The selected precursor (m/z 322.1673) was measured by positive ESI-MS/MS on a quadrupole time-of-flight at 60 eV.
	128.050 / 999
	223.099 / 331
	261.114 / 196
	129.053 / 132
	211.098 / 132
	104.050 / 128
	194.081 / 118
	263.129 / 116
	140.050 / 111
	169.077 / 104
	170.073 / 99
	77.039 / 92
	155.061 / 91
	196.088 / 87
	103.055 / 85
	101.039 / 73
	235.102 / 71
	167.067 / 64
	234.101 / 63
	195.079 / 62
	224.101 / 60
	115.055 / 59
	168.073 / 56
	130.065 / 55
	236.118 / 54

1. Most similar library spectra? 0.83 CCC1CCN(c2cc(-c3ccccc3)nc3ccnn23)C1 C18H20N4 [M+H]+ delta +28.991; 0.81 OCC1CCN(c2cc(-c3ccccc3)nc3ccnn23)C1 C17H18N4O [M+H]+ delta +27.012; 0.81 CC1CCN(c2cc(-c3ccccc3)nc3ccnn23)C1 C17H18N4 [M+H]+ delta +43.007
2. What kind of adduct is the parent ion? [M+H]+
3. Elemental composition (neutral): C18H19N5O
4. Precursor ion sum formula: C18H20N5O+
5. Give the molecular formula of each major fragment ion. 261.114 C16H13N4+; 223.099 C13H11N4+; 211.098 C12H11N4+
6. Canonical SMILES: CC1CN(c2cc(-c3ccccc3)nc3ccnn23)CC1C(N)=O
